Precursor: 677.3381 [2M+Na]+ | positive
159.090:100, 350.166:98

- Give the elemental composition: C19H22FN3O
- Anyone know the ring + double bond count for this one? 10
- In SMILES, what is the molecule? Cc1ccc(CN(C)C(=O)NC2CCCc3cc(F)ccc32)nc1
- MS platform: Bruker timsTOF Pro 2
- CE: 60 eV
- Collision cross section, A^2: 253.4
